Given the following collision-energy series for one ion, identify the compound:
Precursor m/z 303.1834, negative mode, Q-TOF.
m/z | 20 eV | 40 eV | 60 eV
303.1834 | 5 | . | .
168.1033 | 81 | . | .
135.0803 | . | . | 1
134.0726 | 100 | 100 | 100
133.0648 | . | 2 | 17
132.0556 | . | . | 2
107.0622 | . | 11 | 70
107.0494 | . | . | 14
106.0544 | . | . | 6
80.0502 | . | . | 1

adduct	[M-H]-
fragments	168.1033 C9H14NO2-; 134.0726 C7H8N3-; 133.0648 C9H9O-; 107.0622 C6H7N2-
formula	C16H24N4O2
name	3-(2-cyclopropylpyrimidin-5-yl)-1-[(1-hydroxycycloheptyl)methyl]urea
smiles	C1CCCCCC1(O)CNC(=O)Nc1cnc(C2CC2)nc1
